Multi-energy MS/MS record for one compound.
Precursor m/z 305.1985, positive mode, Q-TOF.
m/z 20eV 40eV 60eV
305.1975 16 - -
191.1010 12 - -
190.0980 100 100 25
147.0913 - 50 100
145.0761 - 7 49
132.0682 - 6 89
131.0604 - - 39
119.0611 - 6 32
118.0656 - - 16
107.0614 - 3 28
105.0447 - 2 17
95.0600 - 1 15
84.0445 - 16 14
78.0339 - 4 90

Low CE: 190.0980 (C10H12N3O+) most intense. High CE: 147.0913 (C9H11N2+) most intense.
adduct	[M+H]+
formula	C16H24N4O2
smiles	CC1CN(C(=O)NC2CCN(c3ccccn3)C2)C(C)CO1
